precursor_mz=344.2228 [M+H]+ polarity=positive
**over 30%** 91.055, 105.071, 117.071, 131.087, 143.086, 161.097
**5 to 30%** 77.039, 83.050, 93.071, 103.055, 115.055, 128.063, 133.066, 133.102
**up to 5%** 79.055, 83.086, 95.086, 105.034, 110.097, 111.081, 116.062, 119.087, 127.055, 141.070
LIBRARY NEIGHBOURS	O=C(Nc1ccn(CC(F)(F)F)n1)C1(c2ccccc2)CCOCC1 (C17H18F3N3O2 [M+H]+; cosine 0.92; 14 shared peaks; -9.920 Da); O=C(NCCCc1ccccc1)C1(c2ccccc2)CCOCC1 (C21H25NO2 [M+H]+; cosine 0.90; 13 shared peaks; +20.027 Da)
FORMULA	C21H29NO3
FRAGMENTS	143.086 C11H11+, 131.087 C10H11+, 91.055 C7H7+
DIAGNOSTIC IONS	77.039 = phenyl
SMILES	CCOC1CC(NC(=O)C2(c3ccccc3)CCOCC2)C12CCC2
INSTRUMENT	Bruker timsTOF Pro 2
COLLISION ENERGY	40 eV
CCS	182.8
